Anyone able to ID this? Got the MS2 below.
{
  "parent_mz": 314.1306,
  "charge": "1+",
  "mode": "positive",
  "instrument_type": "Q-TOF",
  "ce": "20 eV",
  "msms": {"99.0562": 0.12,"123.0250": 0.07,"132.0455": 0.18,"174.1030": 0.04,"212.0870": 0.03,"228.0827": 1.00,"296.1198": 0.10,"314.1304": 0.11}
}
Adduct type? [M+H]+. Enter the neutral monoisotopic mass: 313.1227. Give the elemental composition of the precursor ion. C17H17FN3O2+. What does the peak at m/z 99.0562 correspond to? C4H7N2O+. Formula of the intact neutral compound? C17H16FN3O2. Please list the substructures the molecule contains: amide; urea; benzene ring; aryl fluoride. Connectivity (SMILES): C1CN(Cc2ccccc2NC(=O)c2cccc(F)c2)C(=O)N1.
